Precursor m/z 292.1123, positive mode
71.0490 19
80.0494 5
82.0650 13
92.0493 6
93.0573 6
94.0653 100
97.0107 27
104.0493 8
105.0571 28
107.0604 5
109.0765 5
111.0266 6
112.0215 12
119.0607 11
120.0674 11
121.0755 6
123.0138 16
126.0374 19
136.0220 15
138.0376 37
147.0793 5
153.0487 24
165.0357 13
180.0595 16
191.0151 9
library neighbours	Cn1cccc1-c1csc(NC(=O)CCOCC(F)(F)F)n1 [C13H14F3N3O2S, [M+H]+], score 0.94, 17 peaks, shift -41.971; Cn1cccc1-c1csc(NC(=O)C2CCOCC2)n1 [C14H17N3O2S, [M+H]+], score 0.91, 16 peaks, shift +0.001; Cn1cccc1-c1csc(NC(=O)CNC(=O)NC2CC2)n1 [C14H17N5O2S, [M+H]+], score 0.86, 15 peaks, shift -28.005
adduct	[M+H]+
candidate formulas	C11H18FN3O3S (-0.9 ppm), C14H17N3O2S (+3.0 ppm), C15H18NO3P (+8.9 ppm); 35 CHNOPSFCl formulas within 10 ppm
formula	C14H17N3O2S
smiles	Cn1cccc1-c1csc(NC(=O)CC2CCCO2)n1
name	N-[4-(1-methyl-1H-pyrrol-2-yl)-1,3-thiazol-2-yl]-2-(oxolan-2-yl)acetamide
instrument	Bruker timsTOF Pro 2
collision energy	60 eV
ccs	166.8
